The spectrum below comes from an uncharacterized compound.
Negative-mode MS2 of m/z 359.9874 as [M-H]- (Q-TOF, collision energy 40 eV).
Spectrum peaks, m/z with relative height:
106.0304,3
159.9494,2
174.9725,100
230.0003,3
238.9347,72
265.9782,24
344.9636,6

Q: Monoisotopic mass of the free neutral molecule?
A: 360.9942
Q: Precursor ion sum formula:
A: C14H12Cl2NO4S-
Q: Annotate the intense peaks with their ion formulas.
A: 344.9636 C13H9Cl2NO4S-, 238.9347 C7H5Cl2O3S-, 174.9725 C7H5Cl2O-
Q: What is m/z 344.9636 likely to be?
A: C13H9Cl2NO4S-
Q: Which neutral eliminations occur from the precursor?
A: CH3 (a methyl radical) to 344.9636
Q: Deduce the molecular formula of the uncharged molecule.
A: C14H13Cl2NO4S
Q: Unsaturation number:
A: 8
Q: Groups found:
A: methoxy, aniline nitrogen, sulfonamide, benzene ring, aryl chloride
Q: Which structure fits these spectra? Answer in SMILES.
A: COc1ccc(NS(=O)(=O)c2cc(Cl)c(OC)cc2Cl)cc1
